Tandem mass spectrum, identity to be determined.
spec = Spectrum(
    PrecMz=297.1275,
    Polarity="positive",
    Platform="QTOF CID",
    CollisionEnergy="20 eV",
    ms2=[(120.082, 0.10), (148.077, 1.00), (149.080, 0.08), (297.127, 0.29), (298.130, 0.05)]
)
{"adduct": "[M+H]+", "formula": "C14H20N2O3S", "smiles": "CNC(=O)c1ccc(CN2CCCS(=O)(=O)CC2)cc1"}
